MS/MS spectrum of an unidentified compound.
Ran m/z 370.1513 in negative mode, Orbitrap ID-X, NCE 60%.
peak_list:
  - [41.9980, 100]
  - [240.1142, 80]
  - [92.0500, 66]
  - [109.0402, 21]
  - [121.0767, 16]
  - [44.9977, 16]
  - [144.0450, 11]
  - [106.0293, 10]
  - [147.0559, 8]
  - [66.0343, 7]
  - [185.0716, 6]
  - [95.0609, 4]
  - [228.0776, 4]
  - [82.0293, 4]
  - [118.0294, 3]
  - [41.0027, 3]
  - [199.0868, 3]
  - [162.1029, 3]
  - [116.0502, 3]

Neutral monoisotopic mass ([M+HCOO]-): 370.1513 - 44.9982 = 325.1531 Da
formula_candidates=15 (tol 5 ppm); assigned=C17H19N5O2; error=-2.4 ppm; rdbe=11
Annotated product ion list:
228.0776 C12H10N3O2-, loss of C6H10N2O2
185.0716 C11H9N2O-, loss of C7H11N3O3
144.0450 C9H6NO-, loss of C9H14N4O3
109.0402 C5H5N2O-, loss of C13H15N3O3
95.0609 C5H7N2-, loss of C13H13N3O4
92.0500 C6H6N-, loss of C12H14N4O4
82.0293 C4H4NO-, loss of C14H16N4O3
66.0343 C4H4N-, loss of C14H16N4O4
41.9980 CNO-, loss of C17H20N4O3; cyanate
This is 4-(1,3-dimethyl-1H-pyrazol-4-yl)-6-methyl-2-oxo-N-phenyl-1,2,3,4-tetrahydro-5-pyrimidinecarboxamide (C17H19N5O2): CC1=C(C(=O)Nc2ccccc2)C(c2cn(C)nc2C)NC(=O)N1
